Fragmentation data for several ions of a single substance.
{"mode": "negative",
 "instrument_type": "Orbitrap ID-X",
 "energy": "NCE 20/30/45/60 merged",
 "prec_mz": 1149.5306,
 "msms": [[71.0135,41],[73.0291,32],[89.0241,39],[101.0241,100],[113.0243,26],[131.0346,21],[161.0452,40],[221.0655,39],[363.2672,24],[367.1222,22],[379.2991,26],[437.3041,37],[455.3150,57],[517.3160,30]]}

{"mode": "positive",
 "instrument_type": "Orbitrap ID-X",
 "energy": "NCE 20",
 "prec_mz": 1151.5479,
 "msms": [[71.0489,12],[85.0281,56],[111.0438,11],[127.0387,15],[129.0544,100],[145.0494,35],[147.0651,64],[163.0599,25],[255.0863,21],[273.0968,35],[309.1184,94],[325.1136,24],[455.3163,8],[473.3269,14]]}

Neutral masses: 1150.5379 from 1149.5306 as [M-H]-, 1150.5406 from 1151.5479 as [M+H]+.
Empirical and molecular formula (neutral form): C54H86O26
List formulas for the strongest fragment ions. from the [M+H]+ precursor, 309.1184 C12H21O9+, 147.0651 C6H11O4+, 145.0494 C6H9O4+, 129.0544 C6H9O3+, 85.0281 C4H5O2+
What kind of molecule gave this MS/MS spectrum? Terpene glycosides
Q: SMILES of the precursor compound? CC1OC(OC2C(CO)OC(OCC3OC(OC(=O)C45CCC6(C)C(=CCC7C8(C)CC(O)C(O)C(C)(C(=O)O)C8CCC76C)C4CC(C)(C)CC5O)C(OC4OC(CO)C(O)C(O)C4O)C(O)C3O)C(O)C2O)C(O)C(O)C1O
